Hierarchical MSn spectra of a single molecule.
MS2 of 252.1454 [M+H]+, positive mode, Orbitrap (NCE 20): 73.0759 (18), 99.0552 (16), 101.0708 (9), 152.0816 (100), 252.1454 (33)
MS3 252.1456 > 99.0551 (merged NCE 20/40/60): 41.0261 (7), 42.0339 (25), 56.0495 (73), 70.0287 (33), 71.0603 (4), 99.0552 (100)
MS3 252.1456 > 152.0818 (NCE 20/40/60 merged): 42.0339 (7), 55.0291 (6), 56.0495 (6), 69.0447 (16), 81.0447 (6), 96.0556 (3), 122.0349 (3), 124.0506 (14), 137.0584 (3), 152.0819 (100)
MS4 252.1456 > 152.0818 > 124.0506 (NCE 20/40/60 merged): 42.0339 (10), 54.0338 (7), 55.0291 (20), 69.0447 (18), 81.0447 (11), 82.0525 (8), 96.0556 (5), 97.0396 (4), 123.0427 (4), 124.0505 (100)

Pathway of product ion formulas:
C11H18N5O2+ -(C7H11N3O)-> C4H7N2O+
C11H18N5O2+ -(C4H8N2O)-> C7H10N3O+ -(C2H4)-> C5H6N3O+
So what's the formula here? C11H17N5O2. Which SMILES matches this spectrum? CCc1nn(C)cc1NC(=O)N1CCNC(=O)C1.
